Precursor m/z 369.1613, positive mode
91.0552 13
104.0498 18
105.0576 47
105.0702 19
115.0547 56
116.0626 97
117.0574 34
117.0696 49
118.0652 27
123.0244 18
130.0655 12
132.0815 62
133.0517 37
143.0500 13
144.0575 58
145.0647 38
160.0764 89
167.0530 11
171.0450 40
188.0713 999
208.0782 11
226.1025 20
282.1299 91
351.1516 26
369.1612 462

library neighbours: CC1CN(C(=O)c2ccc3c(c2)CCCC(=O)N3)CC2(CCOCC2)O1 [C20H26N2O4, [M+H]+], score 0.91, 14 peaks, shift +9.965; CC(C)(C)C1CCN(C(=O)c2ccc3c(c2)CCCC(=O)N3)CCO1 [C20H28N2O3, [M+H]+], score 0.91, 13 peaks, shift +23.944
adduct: [M+H]+
candidate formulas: C21H21FN2O3 (+1.1 ppm), C16H21F5N2O2 (+4.6 ppm), C15H30Cl2N4S (-7.6 ppm), C8H21ClF4N10 (-9.5 ppm); 85 CHNOPSFCl formulas within 10 ppm
formula: C21H21FN2O3
smiles: O=C1CCCc2cc(C(=O)N3CCOC(c4ccc(F)cc4)C3)ccc2N1
instrument: Bruker timsTOF Pro 2
collision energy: 20/40/60 eV combined
ccs: 286.3
